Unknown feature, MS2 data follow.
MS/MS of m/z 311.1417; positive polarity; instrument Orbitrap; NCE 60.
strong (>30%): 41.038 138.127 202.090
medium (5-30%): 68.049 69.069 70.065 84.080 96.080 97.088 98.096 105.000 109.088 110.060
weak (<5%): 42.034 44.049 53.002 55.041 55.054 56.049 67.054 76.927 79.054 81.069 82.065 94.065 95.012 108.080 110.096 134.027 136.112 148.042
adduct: [M+H]+
precursor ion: C15H23N2O3S+
formula: C15H22N2O3S
groups: sulfonamide; pyridine; piperidine
name: 4-{[1-(cyclopropanesulfonyl)piperidin-4-yl]methoxy}-3-methylpyridine
smiles: Cc1cnccc1OCC1CCN(S(=O)(=O)C2CC2)CC1
